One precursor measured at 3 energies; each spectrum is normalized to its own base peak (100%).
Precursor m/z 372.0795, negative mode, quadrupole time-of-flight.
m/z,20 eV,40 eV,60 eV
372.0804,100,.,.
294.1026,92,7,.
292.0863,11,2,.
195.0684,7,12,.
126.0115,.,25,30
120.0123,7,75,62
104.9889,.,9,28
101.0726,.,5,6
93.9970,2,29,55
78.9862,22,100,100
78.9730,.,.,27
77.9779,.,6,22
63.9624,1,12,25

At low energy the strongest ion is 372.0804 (C15H19ClN3O4S-), but at high energy 78.9862 (CH3O2S-) outgrows it.
{"adduct": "[M-H]-", "fragments": "294.1026 C14H17ClN3O2-, 292.0863 C14H15ClN3O2-, 195.0684 C10H12ClN2-, 126.0115 C6H5ClN-, 120.0123 C3H6NO2S-, 104.9889 C2H3NO2S-, 93.9970 CH4NO2S-, 78.9862 CH3O2S-", "formula": "C15H20ClN3O4S", "smiles": "CC(NS(C)(=O)=O)C(=O)N(C)C1CCN(c2ccccc2Cl)C1=O", "name": "N-[1-(2-chlorophenyl)-2-oxopyrrolidin-3-yl]-2-methanesulfonamido-N-methylpropanamide"}
